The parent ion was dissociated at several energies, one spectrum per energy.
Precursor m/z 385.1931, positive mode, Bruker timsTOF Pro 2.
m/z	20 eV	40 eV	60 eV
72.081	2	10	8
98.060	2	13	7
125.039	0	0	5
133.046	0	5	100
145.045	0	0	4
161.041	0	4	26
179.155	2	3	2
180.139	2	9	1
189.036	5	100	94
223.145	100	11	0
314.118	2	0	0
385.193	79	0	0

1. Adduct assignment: [M+H]+
2. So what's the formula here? C22H25FN2O3
3. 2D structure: O=C(CC1CCN(C(=O)c2occc2-c2ccc(F)cc2)CC1)N1CCCC1
4. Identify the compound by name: 2-{1-[3-(4-fluorophenyl)furan-2-carbonyl]piperidin-4-yl}-1-(pyrrolidin-1-yl)ethan-1-one
